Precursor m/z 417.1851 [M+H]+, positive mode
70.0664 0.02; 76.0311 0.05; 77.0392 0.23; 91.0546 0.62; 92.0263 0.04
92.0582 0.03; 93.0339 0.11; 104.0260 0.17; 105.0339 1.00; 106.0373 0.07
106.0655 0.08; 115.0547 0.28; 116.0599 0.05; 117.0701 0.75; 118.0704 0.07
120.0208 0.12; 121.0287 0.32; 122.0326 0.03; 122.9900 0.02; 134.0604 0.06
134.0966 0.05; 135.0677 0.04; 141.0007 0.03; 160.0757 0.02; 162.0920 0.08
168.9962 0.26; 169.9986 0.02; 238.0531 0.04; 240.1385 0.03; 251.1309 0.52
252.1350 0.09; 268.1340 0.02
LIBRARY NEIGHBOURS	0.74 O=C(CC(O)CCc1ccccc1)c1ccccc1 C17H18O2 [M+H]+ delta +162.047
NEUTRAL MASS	416.1770
CANDIDATE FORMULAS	C22H28N2O4S (+2.0 ppm), C19H27ClF2N4O2 (-3.0 ppm), C11H25F5N6O5 (-6.8 ppm), C16H26FN6O4P (+9.9 ppm), C16H25FN6O6 (-9.9 ppm); 138 CHNOPSFCl formulas within 10 ppm
FORMULA	C22H28N2O4S
PRECURSOR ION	C22H29N2O4S+
DIAGNOSTIC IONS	105.0339 = benzoyl, 91.0546 = benzyl/tropylium, 77.0392 = phenyl
SMILES	COCC(Cc1ccccc1)N(C)C(=O)c1cccc(S(=O)(=O)N2CCCC2)c1
INSTRUMENT	Bruker timsTOF Pro 2
COLLISION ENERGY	60 eV
CCS	194.8
